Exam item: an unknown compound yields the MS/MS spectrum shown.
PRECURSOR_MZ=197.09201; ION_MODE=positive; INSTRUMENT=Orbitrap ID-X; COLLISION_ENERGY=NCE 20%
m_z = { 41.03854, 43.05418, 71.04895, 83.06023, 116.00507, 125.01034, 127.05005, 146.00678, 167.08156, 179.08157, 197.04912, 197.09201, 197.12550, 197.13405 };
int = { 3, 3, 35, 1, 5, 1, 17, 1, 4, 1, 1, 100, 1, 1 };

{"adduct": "[M+H]+", "formula": "C9H12N2O3", "smiles": "Cc1nn(C2CCOC2)cc1C(=O)O"}
